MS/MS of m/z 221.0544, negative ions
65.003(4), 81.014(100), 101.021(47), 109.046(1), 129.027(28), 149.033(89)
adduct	[M-H]-
formula	C8H9F3N2O2
precursor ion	C8H8F3N2O2-
smiles	Cc1cc(C(F)(F)F)nn1CCC(=O)O
instrument	Orbitrap ID-X
collision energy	NCE 60%
